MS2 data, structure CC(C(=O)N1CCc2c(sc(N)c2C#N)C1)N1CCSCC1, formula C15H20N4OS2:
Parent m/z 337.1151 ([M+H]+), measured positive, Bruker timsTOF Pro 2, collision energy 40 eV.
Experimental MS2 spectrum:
over 30% at m/z 130.069.
5 to 30% at m/z 102.038,132.066,163.034.
up to 5% at m/z 74.006,128.054.
